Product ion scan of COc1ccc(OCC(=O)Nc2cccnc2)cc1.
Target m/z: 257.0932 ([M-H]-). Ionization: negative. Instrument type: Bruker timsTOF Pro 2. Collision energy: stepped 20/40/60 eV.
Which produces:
BEGIN PEAKS
257.0934 ... 16
199.0876 ... 28
184.0635 ... 26
133.0425 ... 4
123.0446 ... 22
108.0219 ... 100
94.0299 ... 6
END PEAKS
